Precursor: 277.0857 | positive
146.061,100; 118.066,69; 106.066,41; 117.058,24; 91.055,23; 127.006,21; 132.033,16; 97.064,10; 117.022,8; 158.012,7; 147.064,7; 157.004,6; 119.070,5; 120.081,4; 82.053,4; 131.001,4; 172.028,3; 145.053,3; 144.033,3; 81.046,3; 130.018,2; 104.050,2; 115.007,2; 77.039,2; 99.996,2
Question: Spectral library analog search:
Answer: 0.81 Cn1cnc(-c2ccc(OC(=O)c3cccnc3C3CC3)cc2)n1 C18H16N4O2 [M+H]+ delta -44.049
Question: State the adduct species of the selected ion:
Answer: [M+H]+
Question: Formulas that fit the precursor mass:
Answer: C13H13ClN4O (+2.3 ppm), C11H18ClN2O2P (-3.7 ppm), C10H16F4O2S (-8.3 ppm); 43 CHNOPSFCl formulas within 10 ppm
Question: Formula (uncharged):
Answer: C13H13ClN4O
Question: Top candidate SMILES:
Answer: Cn1cc(Cl)c(NC(=O)C2CC2c2ccncc2)n1
Question: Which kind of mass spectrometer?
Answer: Bruker timsTOF Pro 2
Question: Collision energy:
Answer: 40 eV
Question: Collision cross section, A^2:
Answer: 170.2
